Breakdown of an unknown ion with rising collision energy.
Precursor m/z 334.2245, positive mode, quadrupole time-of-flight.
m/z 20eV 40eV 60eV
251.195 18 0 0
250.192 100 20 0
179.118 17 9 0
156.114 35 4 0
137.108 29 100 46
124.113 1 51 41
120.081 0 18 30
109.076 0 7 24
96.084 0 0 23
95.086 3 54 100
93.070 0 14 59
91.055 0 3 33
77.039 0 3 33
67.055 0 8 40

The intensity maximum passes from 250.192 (C14H24N3O+) at low energy to 95.086 (C7H11+) at high energy.
Adduct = [M+H]+
Formula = C17H27N5O2
Smiles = N(Cc1noc(C(C)(C)C)n1)C1(c2noc(C)n2)CCCCCC1
